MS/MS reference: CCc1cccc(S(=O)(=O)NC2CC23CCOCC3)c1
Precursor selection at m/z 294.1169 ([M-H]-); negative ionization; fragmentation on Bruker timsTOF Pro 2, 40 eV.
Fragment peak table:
# m/z	intensity [%]	Annotation
184.0440	92	C8H10NO2S-
169.0329	100	C8H9O2S-
121.0654	4
120.0824	44
105.0711	29	C8H9-
79.9822	8	H2NO2S-
63.9636	12	O2S-
Collision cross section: 172.0
